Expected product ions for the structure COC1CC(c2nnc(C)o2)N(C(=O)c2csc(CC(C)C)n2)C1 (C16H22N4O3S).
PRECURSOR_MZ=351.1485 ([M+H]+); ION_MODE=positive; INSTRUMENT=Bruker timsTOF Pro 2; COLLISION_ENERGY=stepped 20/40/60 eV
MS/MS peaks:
masses: [168.0482, 267.1166, 351.1490, 170.0447, 140.0532, 99.0265, 269.1141, 84.9741]
heights: [1000, 351, 204, 55, 53, 45, 24, 22]
Ion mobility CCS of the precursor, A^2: 180.5
